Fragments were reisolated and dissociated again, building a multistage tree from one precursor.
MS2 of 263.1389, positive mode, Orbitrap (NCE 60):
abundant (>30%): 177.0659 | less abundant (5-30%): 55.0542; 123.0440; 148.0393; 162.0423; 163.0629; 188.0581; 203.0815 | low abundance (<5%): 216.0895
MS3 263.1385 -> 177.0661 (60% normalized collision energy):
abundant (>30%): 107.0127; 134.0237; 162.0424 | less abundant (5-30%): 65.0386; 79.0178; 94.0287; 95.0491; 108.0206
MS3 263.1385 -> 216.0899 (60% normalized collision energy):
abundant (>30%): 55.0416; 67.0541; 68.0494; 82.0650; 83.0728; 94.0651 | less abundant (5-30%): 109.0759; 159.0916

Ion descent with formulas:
C14H19N2O3+ -(C5H10O)-> C9H9N2O2+
C14H19N2O3+ -(C2H7O)-> C12H12N2O2+
ADDUCT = [M+H]+
FORMULA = C14H18N2O3
SMILES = N1(c2nc3cc(OC)ccc3o2)CCC(OC)CC1
